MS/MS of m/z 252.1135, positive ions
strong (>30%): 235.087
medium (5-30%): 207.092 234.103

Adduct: [M+H]+
Formula: C15H13N3O
Fragments: 235.087 C15H11N2O+, 234.103 C15H12N3+, 207.092 C14H11N2+
Smiles: c1cccc(C2=NC(N)C(=O)Nc3ccccc32)c1
Instrument: Orbitrap ID-X
Collision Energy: NCE 20
